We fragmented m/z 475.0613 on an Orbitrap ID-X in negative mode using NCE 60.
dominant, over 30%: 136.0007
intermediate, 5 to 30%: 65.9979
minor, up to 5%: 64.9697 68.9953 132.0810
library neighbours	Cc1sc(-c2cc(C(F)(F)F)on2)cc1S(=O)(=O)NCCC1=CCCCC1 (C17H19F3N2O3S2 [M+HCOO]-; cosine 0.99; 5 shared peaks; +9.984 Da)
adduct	[M+HCOO]-
neutral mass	430.0633
formula	C18H17F3N2O3S2
smiles	n1oc(C(F)(F)F)cc1-c1cc(S(=O)(=O)NCC(C)c2ccccc2)c(C)s1
